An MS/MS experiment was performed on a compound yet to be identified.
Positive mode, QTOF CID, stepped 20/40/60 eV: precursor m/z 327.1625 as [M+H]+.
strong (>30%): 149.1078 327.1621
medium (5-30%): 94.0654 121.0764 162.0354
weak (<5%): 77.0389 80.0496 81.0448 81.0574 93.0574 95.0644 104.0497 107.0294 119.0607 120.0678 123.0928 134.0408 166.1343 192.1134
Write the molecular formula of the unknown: C18H19FN4O
Assigned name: N-(1-ethyl-4,5,6,7-tetrahydro-1H-indazol-4-yl)-5-fluoro-1H-indole-2-carboxamide
Identify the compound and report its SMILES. CCn1ncc2c1CCCC2NC(=O)c1cc2cc(F)ccc2[nH]1
